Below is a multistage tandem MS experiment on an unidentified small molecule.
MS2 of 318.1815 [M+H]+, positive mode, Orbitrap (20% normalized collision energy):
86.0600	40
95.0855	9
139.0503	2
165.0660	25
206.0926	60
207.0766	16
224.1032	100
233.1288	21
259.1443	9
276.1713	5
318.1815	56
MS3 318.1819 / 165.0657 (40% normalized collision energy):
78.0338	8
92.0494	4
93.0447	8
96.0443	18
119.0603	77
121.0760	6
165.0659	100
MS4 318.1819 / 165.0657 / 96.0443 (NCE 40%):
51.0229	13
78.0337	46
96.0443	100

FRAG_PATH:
C17H24N3O3+, minus C9H15NO gives C8H9N2O2+, minus C3H3NO gives C5H6NO+
{"formula": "C17H23N3O3", "smiles": "CC(=O)N1CCN(c2cccc(C(=O)O)n2)CC12CCCCC2"}
